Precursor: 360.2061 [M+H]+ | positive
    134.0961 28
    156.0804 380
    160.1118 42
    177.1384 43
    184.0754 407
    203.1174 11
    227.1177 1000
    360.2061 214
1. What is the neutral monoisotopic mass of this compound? 359.1998
2. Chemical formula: C23H25N3O
3. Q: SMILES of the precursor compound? O=C(Cc1cccn1-c1ccccc1)NCCN1CCc2ccccc2C1
4. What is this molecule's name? 2-(1-PHENYL-1H-PYRROL-2-YL)-N-[2-(1,2,3,4-TETRAHYDROISOQUINOLIN-2-YL)ETHYL]ACETAMIDE
5. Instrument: Orbitrap ID-X
6. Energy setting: NCE 30
